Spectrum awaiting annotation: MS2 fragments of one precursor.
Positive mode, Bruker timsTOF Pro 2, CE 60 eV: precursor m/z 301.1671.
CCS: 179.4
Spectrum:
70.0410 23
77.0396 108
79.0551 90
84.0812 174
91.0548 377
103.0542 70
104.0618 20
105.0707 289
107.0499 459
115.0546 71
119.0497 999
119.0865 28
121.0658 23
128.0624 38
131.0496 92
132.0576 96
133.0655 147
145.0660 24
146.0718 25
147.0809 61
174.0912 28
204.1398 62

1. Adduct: [M+H]+
2. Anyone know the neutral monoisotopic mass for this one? 300.1586
3. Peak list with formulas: 107.0499 C7H7O+, 84.0812 C5H10N+, 77.0396 C6H5+
4. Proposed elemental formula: C16H20N4O2
5. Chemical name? 2-methyl-N-[(1S,3R)-3-[(5-methyl-1,3,4-oxadiazol-2-yl)methyl]cyclopentyl]pyridine-3-carboxamide
6. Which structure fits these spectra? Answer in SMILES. c1(CC2CCC(NC(=O)c3cccnc3C)C2)nnc(C)o1
